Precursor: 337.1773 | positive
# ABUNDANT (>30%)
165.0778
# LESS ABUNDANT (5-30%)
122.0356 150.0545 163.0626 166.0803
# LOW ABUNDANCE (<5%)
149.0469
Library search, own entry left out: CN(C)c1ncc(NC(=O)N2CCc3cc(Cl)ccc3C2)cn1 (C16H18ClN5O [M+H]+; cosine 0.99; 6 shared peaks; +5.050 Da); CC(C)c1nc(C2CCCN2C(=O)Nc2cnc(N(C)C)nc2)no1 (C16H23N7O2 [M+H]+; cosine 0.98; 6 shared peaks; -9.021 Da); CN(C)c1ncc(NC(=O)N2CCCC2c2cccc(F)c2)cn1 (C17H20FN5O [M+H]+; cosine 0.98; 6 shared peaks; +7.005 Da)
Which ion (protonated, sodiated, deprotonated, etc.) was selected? [M+H]+
Possible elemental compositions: C18H20N6O (+0.5 ppm), C10H21F5N6O (+1.0 ppm), C15H21FN6O2 (-2.9 ppm), C17H24N2O5 (+4.5 ppm); 41 CHNOPSFCl formulas within 10 ppm
What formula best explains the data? C18H20N6O
Give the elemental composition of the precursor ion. C18H21N6O+
Annotated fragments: 165.0778 C7H9N4O+, 163.0626 C7H7N4O+, 150.0545 C6H6N4O+
Annotated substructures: nitrile, urea, benzene ring, pyrimidine
What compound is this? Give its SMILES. CN(C)c1ncc(NC(=O)N2CCc3c(CC#N)cccc3C2)cn1
Instrument: Bruker timsTOF Pro 2
Energy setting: 40 eV
Collision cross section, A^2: 179.7
